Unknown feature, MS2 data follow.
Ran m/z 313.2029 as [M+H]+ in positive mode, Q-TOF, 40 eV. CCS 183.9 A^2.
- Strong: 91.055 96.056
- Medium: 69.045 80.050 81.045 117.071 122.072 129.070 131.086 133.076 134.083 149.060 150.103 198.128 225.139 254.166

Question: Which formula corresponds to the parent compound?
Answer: C18H24N4O
Question: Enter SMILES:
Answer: CNC(=O)Cn1cc(NC2CCC(Cc3ccccc3)C2)cn1
